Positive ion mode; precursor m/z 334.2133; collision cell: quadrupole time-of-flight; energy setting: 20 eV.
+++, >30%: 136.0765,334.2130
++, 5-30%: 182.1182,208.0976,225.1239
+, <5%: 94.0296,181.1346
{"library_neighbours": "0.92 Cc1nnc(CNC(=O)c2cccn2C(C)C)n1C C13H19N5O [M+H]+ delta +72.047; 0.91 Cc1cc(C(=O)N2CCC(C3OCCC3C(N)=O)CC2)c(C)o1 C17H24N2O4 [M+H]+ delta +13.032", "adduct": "[M+H]+", "candidate_formulas": "C11H27N9OS (+0.3 ppm), C18H27N3O3 (+2.3 ppm), C17H32ClNO3 (-3.1 ppm), C13H25F2N7O (-8.5 ppm); 18 CHNOPSFCl formulas within 10 ppm", "formula": "C18H27N3O3", "precursor_ion": "C18H28N3O3+", "fragments": "225.1239 C11H17N2O3+; 208.0976 C11H14NO3+; 136.0765 C8H10NO+", "smiles": "CC(C)n1cccc1C(=O)N1CCC(C2OCCC2C(N)=O)CC1"}
